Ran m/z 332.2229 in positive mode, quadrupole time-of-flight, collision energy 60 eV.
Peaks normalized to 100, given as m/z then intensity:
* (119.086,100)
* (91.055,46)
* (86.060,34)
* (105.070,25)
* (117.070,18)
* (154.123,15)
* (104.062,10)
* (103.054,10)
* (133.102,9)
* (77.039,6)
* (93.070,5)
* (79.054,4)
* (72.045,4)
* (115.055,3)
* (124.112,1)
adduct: [M+H]+
fragments: 154.123 C9H16NO+; 119.086 C9H11+; 117.070 C9H9+; 105.070 C8H9+; 104.062 C8H8+; 103.054 C8H7+; 91.055 C7H7+; 86.060 C4H8NO+
formula: C20H29NO3
rdbe: 7
groups: amide; alcohol; benzene ring; morpholine
smiles: CCc1ccc(CCC(=O)N2CCOCC2C2CCCC2O)cc1
